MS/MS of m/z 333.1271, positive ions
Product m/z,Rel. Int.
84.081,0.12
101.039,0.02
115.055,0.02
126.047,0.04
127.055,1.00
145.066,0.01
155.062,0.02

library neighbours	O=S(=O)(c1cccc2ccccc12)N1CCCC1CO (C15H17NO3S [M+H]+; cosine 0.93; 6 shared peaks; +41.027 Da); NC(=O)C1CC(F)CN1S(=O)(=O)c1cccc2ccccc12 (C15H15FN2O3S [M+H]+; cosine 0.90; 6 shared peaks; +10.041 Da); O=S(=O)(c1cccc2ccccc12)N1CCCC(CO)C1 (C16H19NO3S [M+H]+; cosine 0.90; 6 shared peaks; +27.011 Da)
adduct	[M+H]+
formula	C17H20N2O3S
smiles	CNC(=O)C1CCCCN1S(=O)(=O)c1cccc2ccccc12
instrument	Bruker timsTOF Pro 2
collision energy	60 eV
ccs	171.5
